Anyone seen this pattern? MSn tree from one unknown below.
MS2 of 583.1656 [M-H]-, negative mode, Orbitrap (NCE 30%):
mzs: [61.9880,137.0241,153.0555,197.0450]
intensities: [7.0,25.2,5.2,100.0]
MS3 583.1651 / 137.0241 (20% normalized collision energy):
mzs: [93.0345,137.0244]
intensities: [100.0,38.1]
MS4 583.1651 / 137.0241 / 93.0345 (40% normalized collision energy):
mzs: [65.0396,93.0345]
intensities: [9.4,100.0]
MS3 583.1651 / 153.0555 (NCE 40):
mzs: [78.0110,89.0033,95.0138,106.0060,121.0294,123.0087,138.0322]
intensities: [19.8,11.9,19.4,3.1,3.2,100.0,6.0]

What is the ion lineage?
C26H31O15-, minus C19H26O12 gives C7H5O3-, minus CO2 gives C6H5O-
C26H31O15-, minus C18H22O12 gives C8H9O3-
FORMULA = C26H32O15
NAME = Seguinoside F
SMILES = COc1cc(C(=O)OCC2(O)COC(OC3C(Oc4ccc(O)cc4)OC(CO)C(O)C3O)C2O)cc(OC)c1O
